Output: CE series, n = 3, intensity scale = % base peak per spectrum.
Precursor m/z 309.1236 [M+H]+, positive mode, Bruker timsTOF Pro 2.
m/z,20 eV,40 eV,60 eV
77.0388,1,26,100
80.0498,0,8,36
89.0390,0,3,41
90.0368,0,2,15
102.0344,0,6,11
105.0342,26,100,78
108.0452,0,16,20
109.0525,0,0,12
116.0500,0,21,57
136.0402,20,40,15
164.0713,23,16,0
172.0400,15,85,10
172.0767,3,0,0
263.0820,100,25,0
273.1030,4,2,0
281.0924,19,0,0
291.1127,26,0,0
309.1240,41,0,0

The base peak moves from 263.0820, C16H11N2O2+, at the lowest energy to 77.0388, C6H5+, at the highest.
Provide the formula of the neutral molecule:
C18H16N2O3
Give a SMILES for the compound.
CCOc1ccccc1NC(=O)c1cc(-c2ccccc2)on1
